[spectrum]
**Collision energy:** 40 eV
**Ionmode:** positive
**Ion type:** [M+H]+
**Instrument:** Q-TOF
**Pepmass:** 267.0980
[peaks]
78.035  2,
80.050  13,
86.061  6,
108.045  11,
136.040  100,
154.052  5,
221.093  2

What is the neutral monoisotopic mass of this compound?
266.0903
Precursor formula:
C12H15N2O5+
Label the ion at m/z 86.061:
C4H8NO+
Neutral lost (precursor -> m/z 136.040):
C5H9NO3
Chemical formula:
C12H14N2O5
Which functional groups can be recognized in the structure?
carboxylic acid, amide, morpholine
Inferred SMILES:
O=C(O)C1COCCN1C(=O)c1coc(C2CC2)n1
